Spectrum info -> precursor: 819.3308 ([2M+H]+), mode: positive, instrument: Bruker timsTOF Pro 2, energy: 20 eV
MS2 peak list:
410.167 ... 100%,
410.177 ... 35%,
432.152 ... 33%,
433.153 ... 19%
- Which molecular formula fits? C20H22F3N3O3
